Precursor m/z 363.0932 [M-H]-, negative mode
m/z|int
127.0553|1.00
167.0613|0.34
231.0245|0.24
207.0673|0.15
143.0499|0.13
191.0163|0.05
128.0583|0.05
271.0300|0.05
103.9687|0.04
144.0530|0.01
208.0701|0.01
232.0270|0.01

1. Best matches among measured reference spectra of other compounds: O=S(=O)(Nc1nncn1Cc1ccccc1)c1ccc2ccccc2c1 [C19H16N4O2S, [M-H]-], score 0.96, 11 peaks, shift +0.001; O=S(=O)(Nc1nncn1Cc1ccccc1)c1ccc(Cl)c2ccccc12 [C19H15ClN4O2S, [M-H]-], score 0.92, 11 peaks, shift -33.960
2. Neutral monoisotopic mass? 364.0994
3. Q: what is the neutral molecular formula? C19H16N4O2S
4. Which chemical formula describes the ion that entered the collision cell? C19H15N4O2S-
5. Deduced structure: O=S(=O)(Nc1nncn1Cc1ccccc1)c1cccc2ccccc12
6. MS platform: Bruker timsTOF Pro 2
7. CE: 60 eV
8. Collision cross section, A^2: 186.1
